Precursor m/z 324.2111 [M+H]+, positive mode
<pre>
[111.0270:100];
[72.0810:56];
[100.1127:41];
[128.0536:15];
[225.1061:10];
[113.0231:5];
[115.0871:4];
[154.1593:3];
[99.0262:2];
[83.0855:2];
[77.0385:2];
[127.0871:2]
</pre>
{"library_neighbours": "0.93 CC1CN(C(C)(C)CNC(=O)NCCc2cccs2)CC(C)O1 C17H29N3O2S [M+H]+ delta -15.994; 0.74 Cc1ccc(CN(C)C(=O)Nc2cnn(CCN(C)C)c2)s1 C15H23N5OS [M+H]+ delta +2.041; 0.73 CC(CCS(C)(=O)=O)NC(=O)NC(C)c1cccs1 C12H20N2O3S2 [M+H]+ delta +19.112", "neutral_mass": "323.2031", "formula": "C17H29N3OS", "fragments": "225.1061 C11H17N2OS+; 128.0536 C6H10NS+; 115.0871 C5H11N2O+; 111.0270 C6H7S+; 100.1127 C6H14N+; 72.0810 C4H10N+", "smiles": "CC1CCCN(C(C)(C)CNC(=O)NCCc2cccs2)C1", "instrument": "Bruker timsTOF Pro 2", "collision_energy": "40 eV", "ccs": "177.1"}
